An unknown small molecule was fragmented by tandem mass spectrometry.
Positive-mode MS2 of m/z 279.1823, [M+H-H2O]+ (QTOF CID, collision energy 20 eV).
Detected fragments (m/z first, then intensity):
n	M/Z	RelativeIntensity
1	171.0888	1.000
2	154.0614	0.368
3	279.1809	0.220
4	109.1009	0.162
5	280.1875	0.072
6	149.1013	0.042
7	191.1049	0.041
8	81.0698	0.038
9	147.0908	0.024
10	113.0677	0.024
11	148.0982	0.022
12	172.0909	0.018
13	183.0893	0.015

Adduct [M+H-H2O]+ -> M = 279.1823 + 17.0033 = 296.1856 Da
Entry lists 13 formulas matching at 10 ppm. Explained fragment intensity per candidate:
C11H25FN4O4 -1.3 ppm, 91%
C14H24N4O3 +2.5 ppm, 93%
C12H29N2O4P -3.1 ppm, 88%
Preferred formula C14H24N4O3 -- +2.5 ppm, RDBE 5, strongest fragment support.
Fragment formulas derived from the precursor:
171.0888 C6H11N4O2+, loss of C8H12
154.0614 C6H8N3O2+, loss of C8H15N
109.1009 C8H13+, loss of C6H10N4O2
81.0698 C6H9+, loss of C8H14N4O2
Fragment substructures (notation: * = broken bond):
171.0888 *NC(=O)Nc1cc(OC)n(C)n1
154.0614 *C(=O)Nc1cc(OC)n(C)n1
109.1009 *CC1(*)CCC(C)CC1
81.0698 *CCC(C)CC*
Identified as COc1cc(NC(=O)NCC2(O)CCC(C)CC2)nn1C (molecular formula C14H24N4O3).
